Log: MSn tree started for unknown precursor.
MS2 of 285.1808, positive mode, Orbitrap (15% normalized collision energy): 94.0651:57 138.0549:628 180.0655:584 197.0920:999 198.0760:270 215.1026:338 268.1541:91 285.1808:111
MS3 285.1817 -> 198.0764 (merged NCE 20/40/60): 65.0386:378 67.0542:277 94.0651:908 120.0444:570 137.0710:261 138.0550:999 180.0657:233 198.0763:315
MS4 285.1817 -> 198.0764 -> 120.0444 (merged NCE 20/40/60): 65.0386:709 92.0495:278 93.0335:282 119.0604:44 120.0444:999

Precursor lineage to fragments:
C14H25N2O4+ -(C5H13N)-> C9H12NO4+ -(C2H6O3)-> C7H6NO+
Which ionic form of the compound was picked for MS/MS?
[M+H]+
From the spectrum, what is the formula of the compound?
C14H24N2O4
Molecule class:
Carboxylic acids and derivatives / Amino acids, peptides, and analogues
Best-matching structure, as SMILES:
CCC(CC)OC1C=C(C(=O)O)CC(N)C1NC(C)=O
Record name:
Oseltamivir acid
